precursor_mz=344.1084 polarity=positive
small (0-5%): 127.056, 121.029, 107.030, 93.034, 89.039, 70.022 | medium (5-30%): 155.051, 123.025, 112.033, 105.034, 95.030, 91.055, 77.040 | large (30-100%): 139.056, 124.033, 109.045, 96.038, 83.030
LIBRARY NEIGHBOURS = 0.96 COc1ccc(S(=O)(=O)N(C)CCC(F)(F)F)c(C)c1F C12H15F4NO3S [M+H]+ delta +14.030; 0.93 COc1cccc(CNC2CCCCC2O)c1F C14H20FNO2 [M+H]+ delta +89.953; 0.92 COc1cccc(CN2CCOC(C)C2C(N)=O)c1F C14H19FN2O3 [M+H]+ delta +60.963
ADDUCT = [M+H]+
FORMULA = C14H18FN3O4S
FRAGMENTS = 139.056 C8H8FO+; 109.045 C7H6F+; 96.038 C6H5F+
RDBE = 7
SMILES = CC(C)(C)c1nnc(NS(=O)(=O)c2ccc(OC)c(F)c2C)o1
INSTRUMENT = Bruker timsTOF Pro 2
COLLISION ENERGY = 60 eV
